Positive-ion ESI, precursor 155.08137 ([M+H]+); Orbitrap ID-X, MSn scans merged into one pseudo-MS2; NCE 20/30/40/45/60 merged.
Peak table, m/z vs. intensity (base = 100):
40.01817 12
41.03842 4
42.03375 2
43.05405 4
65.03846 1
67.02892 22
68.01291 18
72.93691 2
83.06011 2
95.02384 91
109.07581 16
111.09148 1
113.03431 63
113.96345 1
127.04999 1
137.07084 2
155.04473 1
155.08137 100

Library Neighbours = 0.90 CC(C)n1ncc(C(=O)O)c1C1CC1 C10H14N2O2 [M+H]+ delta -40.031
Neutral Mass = 154.0742
Candidate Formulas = C7H10N2O2 (-0.9 ppm)
Formula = C7H10N2O2
Precursor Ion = C7H11N2O2+
Name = 1-isopropyl-1H-imidazole-4-carboxylic acid
Smiles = CC(C)n1cnc(C(=O)O)c1
